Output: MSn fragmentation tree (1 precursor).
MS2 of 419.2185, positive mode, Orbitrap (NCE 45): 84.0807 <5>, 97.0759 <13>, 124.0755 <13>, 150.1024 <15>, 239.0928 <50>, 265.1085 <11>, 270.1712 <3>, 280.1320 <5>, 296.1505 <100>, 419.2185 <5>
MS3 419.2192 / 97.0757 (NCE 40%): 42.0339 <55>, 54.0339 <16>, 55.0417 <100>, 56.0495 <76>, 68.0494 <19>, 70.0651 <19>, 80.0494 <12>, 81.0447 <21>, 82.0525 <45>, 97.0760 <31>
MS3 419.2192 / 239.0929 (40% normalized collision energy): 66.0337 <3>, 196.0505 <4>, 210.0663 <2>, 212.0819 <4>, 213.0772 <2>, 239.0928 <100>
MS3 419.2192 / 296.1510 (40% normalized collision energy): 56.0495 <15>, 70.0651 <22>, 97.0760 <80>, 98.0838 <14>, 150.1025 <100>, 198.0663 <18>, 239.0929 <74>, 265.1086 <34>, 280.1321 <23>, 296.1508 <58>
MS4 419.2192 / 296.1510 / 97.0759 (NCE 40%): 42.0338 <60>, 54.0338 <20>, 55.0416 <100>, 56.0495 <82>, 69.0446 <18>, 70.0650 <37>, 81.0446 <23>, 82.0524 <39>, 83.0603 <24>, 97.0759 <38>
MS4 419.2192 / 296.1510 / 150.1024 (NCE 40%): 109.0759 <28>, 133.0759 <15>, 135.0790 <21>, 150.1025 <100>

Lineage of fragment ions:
C23H27N6O2+, minus C18H18N4O2 gives C5H9N2+
C23H27N6O2+, minus C10H16N2O gives C13H11N4O+
C23H27N6O2+, minus C7H9NO gives C16H18N5O+, minus C11H9N3O gives C5H9N2+
C23H27N6O2+, minus C7H9NO gives C16H18N5O+, minus C8H6N2O gives C8H12N3+
Adduct: [M+H]+
Formula: C23H26N6O2
Smiles: COc1ccccc1NC(=O)Nc1cccc(-c2ccc(N3CCN(C)CC3)nn2)c1
